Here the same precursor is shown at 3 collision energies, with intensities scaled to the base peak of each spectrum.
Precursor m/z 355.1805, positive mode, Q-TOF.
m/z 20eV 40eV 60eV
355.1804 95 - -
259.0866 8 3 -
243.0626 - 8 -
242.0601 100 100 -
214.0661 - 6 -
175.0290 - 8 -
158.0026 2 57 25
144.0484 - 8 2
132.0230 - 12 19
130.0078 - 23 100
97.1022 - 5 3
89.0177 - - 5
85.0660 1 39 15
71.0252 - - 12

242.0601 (C9H12N3O3S+) rules the low-energy spectrum, and 130.0078 (C3H4N3OS+) rules the high-energy one.
So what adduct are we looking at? [M+H]+
Write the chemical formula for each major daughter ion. 242.0601 C9H12N3O3S+, 158.0026 C4H4N3O2S+, 132.0230 C3H6N3OS+, 130.0078 C3H4N3OS+, 85.0660 C5H9O+
Give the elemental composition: C16H26N4O3S
Assigned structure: O=C(CSc1n[nH]c(=O)n1CC1CCCO1)NC1CCCCCC1
